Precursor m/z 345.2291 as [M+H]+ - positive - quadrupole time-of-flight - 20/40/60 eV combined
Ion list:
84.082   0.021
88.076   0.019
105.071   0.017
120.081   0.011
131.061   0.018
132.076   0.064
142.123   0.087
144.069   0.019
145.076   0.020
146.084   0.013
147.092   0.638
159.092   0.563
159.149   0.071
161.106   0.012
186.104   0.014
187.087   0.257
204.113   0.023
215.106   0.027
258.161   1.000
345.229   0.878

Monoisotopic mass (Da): 344.2212
Can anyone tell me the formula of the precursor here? C19H29N4O2+
Which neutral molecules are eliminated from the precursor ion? C4H9NO (morpholine) to 258.161
Formula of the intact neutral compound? C19H28N4O2
Ring/double-bond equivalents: 8
Enter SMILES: Cc1cc2ncn(CC(=O)NCC(C)(C)N3CCOCC3)c2cc1C
